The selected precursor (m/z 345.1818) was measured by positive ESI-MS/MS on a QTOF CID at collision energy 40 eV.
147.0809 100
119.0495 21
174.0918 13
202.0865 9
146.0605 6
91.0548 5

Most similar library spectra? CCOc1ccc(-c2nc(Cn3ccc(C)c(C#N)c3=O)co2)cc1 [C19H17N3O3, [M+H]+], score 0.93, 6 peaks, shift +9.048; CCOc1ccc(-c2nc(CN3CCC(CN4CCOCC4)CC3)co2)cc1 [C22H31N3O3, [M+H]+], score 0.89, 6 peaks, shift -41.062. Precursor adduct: [M+H]+. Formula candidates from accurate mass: C19H24N2O4 (+2.7 ppm), C15H28F3O3P (+5.0 ppm), C19H24F4O (-5.2 ppm), C15H26FN4O2P (-9.3 ppm); 53 CHNOPSFCl formulas within 10 ppm. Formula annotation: C19H24N2O4. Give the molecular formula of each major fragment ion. 202.0865 C12H12NO2+, 174.0918 C11H12NO+, 146.0605 C9H8NO+, 119.0495 C8H7O+, 91.0548 C7H7+. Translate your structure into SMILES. o1cc(CN2CCOC3COCCC32)nc1-c1ccc(OCC)cc1.
